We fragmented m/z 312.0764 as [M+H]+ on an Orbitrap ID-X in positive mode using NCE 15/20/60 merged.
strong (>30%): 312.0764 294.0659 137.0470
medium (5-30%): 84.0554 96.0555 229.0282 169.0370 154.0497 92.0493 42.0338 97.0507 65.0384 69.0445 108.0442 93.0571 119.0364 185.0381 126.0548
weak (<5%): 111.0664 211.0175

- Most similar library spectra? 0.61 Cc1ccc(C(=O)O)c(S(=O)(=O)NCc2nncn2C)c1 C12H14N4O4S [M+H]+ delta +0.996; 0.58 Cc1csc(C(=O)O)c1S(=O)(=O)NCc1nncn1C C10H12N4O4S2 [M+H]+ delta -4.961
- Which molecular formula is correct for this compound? C11H13N5O4S
- Which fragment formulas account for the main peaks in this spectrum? 294.0659 C11H12N5O3S+, 229.0282 C8H9N2O4S+, 137.0470 C7H7NO2+, 108.0442 C6H6NO+, 97.0507 C3H5N4+, 96.0555 C4H6N3+, 92.0493 C6H6N+, 84.0554 C3H6N3+
- Top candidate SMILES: Cc1ncc(S(=O)(=O)NCc2nncn2C)cc1C(=O)O
